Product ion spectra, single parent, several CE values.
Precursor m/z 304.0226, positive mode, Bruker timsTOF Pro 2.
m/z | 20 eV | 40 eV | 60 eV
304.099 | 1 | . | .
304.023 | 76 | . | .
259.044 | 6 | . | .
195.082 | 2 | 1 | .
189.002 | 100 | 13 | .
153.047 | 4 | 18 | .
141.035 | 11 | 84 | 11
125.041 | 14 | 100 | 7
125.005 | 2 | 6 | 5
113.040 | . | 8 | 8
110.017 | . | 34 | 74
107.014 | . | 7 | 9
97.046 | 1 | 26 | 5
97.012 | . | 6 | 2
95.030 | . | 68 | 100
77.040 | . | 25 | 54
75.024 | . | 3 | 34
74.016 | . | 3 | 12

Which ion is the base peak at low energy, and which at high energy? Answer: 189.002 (C7H6FO3S+) and 95.030 (C6H4F+), respectively.
ADDUCT	[M+H]+
FORMULA	C10H10FN3O3S2
SMILES	S(=O)(=O)(Nc1nnc(C)s1)c1ccc(OC)c(F)c1
